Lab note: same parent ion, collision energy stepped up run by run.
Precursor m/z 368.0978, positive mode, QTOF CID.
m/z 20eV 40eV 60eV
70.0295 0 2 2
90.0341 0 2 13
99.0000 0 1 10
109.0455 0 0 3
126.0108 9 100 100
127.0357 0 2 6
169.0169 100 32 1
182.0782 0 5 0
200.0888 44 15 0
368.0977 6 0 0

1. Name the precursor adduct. [M+H]+
2. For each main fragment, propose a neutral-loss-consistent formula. 200.0888 C10H12F2NO+, 90.0341 C6H4N+
3. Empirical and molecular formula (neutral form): C17H16ClF2N3O2
4. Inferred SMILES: O=C(NCc1ccc(Cl)cn1)N1CCOC(c2ccc(F)cc2F)C1
5. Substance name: N-[(5-chloropyridin-2-yl)methyl]-2-(2,4-difluorophenyl)morpholine-4-carboxamide
